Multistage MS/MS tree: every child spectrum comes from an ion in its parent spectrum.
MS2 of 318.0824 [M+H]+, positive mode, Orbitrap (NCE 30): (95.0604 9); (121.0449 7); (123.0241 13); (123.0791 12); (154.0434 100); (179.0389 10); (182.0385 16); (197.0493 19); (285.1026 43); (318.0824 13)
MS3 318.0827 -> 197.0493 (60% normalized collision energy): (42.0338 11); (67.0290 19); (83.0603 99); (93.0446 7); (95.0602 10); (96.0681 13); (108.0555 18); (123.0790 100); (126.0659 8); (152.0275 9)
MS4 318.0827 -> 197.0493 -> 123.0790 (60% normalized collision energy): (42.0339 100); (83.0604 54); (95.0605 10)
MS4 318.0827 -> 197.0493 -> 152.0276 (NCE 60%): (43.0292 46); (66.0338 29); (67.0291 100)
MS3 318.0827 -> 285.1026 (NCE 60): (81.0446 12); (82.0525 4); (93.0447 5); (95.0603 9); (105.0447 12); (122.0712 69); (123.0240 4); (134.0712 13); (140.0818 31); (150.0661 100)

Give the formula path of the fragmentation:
C14H13FN5OS+ -(HS)-> C14H12FN5O+
Formula: C14H12FN5OS
Smiles: c1cc(F)ccc1-c1nnc(CSc2nc(C)cc(N)n2)o1
